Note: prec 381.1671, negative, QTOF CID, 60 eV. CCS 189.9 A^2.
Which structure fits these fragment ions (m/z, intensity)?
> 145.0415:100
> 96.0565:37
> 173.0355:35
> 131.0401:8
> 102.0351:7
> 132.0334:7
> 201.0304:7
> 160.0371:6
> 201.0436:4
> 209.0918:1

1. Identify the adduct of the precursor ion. [M-H]-
2. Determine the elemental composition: C19H22N6O3
3. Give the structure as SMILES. Cc1nc(C)n(CC2CCCN2C(=O)Cn2c(=O)[nH]c(=O)c3ccccc32)n1
